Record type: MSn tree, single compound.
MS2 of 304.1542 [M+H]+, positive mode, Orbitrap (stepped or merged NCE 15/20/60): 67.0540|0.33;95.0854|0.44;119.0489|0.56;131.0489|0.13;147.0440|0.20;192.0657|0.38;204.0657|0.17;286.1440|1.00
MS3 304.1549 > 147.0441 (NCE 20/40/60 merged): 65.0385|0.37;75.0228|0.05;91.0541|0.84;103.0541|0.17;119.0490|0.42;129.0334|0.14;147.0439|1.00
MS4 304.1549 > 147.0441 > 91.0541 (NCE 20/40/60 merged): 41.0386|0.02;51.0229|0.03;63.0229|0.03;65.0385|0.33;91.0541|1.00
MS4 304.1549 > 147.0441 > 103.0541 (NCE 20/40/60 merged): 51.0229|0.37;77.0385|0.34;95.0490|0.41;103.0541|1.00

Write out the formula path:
C17H22NO4+ -(C8H15NO2)-> C9H7O2+ -(C2O2)-> C7H7+
C17H22NO4+ -(C8H15NO2)-> C9H7O2+ -(CO2)-> C8H7+
- what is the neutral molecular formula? C17H21NO4
- Propose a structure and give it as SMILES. O=C1OC(C(=O)NCC2(O)CCCCC2)Cc2ccccc21
